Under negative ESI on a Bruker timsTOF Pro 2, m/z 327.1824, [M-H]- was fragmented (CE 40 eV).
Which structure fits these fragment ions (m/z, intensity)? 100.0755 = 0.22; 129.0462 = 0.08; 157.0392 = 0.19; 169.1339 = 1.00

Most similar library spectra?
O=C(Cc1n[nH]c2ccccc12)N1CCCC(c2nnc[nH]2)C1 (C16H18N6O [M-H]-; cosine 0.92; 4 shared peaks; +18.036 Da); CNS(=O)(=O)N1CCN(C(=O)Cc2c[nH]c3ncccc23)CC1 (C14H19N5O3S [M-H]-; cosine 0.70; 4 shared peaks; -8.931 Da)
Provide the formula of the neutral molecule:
C18H24N4O2
Interpreted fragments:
169.1339 C9H17N2O-; 157.0392 C9H5N2O-; 129.0462 C8H5N2-; 100.0755 C5H10NO-
RDBE:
9
Tentative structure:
CCCNC(=O)C1CCCN(C(=O)Cc2ccc3cn[nH]c3c2)C1
